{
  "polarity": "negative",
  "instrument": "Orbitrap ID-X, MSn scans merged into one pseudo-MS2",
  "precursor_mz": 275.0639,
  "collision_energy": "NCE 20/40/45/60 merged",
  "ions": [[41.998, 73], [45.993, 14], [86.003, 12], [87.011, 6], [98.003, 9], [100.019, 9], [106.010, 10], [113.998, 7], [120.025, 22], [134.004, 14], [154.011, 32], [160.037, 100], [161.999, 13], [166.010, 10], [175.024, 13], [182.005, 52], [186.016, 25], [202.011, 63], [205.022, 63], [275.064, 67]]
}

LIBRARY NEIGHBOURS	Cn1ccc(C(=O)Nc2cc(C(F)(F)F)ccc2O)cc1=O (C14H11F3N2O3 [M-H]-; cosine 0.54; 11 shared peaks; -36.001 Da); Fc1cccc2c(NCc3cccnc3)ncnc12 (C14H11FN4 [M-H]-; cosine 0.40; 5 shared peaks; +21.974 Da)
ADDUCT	[M-H]-
CANDIDATE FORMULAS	C8H18ClFN2O3S (+0.4 ppm), C11H11F3N2O3 (-3.6 ppm), C11H17ClN2O2S (+4.5 ppm), C7H17ClN2O7 (-4.5 ppm); 21 CHNOPSFCl formulas within 5 ppm
FORMULA	C11H11F3N2O3
PRECURSOR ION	C11H10F3N2O3-
CLASS	Trifluoromethylbenzenes
SMILES	CC(C)C(=O)Nc1ccc([N+](=O)[O-])c(C(F)(F)F)c1
NAME	flutamide
